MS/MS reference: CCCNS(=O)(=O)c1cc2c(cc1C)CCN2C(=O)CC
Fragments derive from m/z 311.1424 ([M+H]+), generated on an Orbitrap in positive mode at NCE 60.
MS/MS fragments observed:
57.033/8
99.092/3
105.069/4
117.057/11
132.080/100
133.088/6
147.092/34
188.107/14
